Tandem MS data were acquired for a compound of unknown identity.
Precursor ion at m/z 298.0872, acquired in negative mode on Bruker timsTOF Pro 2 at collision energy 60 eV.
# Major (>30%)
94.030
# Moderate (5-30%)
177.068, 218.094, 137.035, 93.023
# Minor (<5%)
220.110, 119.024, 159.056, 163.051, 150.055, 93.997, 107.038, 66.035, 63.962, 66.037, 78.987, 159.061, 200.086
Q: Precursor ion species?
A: [M-H]-
Q: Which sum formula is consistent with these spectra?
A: C12H17N3O4S
Q: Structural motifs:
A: amide; sulfonamide; pyridine; pyrrolidine
Q: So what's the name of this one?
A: 3-hydroxy-N-[(1-methanesulfonylpyrrolidin-3-yl)methyl]pyridine-2-carboxamide
Q: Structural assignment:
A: CS(=O)(=O)N1CCC(CNC(=O)c2ncccc2O)C1
